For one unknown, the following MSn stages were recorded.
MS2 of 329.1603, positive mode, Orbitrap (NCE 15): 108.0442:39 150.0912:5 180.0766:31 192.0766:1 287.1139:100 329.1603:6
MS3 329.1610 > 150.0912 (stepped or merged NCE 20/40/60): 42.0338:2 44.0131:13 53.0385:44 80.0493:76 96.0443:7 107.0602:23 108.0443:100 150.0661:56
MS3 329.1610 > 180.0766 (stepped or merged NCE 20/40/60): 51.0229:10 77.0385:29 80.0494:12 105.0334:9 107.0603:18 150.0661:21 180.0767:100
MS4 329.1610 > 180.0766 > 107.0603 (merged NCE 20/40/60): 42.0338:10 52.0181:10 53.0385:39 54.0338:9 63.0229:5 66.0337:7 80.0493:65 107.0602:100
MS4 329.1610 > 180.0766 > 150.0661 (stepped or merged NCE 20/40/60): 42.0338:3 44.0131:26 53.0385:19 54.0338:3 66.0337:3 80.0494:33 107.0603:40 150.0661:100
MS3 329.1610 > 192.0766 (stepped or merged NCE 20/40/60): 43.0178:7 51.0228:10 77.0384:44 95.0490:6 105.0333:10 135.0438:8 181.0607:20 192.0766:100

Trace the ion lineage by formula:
C17H21N4O3+ -(C8H9N3O2)-> C9H12NO+
C17H21N4O3+ -(C9H11NO)-> C8H10N3O2+ -(C2H3NO2)-> C6H7N2+
C17H21N4O3+ -(C9H11NO)-> C8H10N3O2+ -(CH2O)-> C7H8N3O+
C17H21N4O3+ -(C8H11NO)-> C9H10N3O2+
{"adduct": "[M+H]+", "formula": "C17H20N4O3", "smiles": "CC(C)Oc1ncccc1CNC(=O)c1cc2c(nn1)CCOC2", "name": "N-{[2-(propan-2-yloxy)pyridin-3-yl]methyl}-5H,7H,8H-pyrano[4,3-c]pyridazine-3-carboxamide"}
